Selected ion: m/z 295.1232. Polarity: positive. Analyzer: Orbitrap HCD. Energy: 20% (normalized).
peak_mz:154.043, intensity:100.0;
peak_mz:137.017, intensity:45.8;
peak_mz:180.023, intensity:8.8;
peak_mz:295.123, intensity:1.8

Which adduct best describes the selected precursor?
[M+H]+
Mass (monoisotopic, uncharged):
294.1150
Formulas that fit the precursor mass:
C7H17F3N4O5 (+2.8 ppm), C13H18N4O2S (+3.0 ppm), C12H20ClF5 (-4.9 ppm); 17 CHNOPSFCl formulas within 5 ppm
What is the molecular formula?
C13H18N4O2S
Propose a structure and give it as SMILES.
O=C(NCc1cn2ccsc2n1)NC1CCC(O)CC1
